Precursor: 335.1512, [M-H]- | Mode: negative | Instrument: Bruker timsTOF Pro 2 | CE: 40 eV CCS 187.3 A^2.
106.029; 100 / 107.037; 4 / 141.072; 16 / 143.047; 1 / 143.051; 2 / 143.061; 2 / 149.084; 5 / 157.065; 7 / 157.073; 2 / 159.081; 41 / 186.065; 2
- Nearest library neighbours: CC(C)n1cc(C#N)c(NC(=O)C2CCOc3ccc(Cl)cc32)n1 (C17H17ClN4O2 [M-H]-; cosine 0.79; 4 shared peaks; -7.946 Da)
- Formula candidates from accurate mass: C19H20N4O2 (-0.4 ppm), C16H24ClF3N2 (+1.4 ppm), C19H25FO2S (+7.6 ppm); 41 CHNOPSFCl formulas within 10 ppm
- Which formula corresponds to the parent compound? C19H20N4O2
- Formula, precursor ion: C19H19N4O2-
- Peak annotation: 159.081 C11H11O-; 157.065 C11H9O-; 149.084 C7H9N4-; 141.072 C11H9-; 106.029 C6H4NO-
- Translate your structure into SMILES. N#Cc1cn(C(C)C)nc1NC(=O)C1CC12CCOc1ccccc12
